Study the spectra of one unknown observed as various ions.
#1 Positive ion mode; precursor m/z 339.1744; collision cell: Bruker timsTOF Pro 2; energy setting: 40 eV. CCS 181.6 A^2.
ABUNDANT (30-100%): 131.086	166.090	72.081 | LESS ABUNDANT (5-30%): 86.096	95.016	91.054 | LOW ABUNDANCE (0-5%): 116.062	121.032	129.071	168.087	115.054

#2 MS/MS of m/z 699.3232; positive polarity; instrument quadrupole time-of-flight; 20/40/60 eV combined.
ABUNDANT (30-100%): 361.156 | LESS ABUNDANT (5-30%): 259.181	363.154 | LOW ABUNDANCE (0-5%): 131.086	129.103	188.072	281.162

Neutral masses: 338.1671 from 339.1744 as [M+H]+; 338.1670 from 699.3232 as [2M+Na]+.
Suggest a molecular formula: C17H26N2O3S. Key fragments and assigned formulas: from the [M+H]+ precursor, 166.090 C6H16NO2S+; 131.086 C10H11+; 95.016 C2H7O2S+; 86.096 C5H12N+; 72.081 C4H10N+. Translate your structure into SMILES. CCN(C(=O)NCc1ccc2c(c1)CCC2)C(C)CS(C)(=O)=O.
